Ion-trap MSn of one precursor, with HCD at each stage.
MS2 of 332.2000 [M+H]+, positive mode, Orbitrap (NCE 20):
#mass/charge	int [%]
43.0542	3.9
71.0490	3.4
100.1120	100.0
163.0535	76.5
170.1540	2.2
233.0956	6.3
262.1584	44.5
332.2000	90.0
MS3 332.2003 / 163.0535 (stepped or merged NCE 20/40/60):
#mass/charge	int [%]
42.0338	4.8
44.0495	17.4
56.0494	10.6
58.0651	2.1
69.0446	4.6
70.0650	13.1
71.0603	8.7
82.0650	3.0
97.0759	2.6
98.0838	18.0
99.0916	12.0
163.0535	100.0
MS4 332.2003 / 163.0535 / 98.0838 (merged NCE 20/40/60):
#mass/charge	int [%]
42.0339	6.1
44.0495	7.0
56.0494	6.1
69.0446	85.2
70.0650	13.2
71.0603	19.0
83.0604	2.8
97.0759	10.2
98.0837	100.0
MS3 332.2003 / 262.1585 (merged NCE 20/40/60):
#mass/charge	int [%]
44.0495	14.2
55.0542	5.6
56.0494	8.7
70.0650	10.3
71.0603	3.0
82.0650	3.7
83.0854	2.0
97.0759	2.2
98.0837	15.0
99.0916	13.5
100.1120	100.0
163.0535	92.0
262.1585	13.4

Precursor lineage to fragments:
C15H30N3O3S+, minus C10H19NO gives C5H11N2O2S+, minus HO2S gives C5H10N2+
C15H30N3O3S+, minus C4H6O gives C11H24N3O2S+
{"formula": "C15H29N3O3S", "smiles": "CC(C)C(=O)N1CCCN(S(=O)(=O)N2CCCCC2C)CC1"}
